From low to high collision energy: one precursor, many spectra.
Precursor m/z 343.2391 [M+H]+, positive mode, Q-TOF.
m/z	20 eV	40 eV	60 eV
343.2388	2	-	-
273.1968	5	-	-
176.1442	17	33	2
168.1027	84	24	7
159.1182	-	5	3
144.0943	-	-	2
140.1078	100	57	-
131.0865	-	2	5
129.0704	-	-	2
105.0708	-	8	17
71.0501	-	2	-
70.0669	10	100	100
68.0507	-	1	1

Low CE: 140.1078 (C8H14NO+) most intense. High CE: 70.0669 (C4H8N+) most intense.
Label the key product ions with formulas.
176.1442 C12H18N+; 168.1027 C9H14NO2+; 140.1078 C8H14NO+; 105.0708 C8H9+; 70.0669 C4H8N+
Molecular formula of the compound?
C21H30N2O2
Tentative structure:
CCCC(=O)N1CCCC1C(=O)N1CCCC1Cc1ccc(C)cc1
What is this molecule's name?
1-(2-{2-[(4-methylphenyl)methyl]pyrrolidine-1-carbonyl}pyrrolidin-1-yl)butan-1-one
